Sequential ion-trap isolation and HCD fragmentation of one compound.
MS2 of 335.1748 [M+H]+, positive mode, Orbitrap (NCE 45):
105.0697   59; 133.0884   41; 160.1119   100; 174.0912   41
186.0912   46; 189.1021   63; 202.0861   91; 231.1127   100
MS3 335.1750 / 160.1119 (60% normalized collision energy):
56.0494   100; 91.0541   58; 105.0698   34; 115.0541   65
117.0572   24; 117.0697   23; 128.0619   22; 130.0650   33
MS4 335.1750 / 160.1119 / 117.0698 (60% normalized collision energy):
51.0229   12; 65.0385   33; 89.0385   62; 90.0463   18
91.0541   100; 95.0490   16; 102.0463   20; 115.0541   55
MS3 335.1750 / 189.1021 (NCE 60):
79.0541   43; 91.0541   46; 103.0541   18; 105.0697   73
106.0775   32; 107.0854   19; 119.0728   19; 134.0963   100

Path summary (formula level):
C21H23N2O2+, minus C10H9NO2 gives C11H14N+, minus C2H5N gives C9H9+
C21H23N2O2+, minus C10H10O gives C11H13N2O+
Formula: C21H22N2O2
Smiles: Cc1ccc(N2C(=O)CC(N3CCc4ccccc4C3)C2=O)cc1C
Name: 3-(3,4-dihydroisoquinolin-2(1H)-yl)-1-(3,4-dimethylphenyl)pyrrolidine-2,5-dione
